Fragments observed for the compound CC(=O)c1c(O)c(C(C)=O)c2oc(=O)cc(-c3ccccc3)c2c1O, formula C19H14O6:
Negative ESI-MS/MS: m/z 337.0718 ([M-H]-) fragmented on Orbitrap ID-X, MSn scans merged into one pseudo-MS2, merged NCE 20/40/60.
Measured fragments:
337.0716 999 C19H13O6-
209.0604 396 C14H9O2-
279.0295 383 C16H7O5-
253.0502 350 C15H9O4-
277.0503 345 C17H9O4-
321.0401 194 C18H9O6-
295.0604 80 C17H11O5-
83.0135 75
211.0397 66 C13H7O3-
208.0527 61 C14H8O2-
167.0501 59
65.0032 58
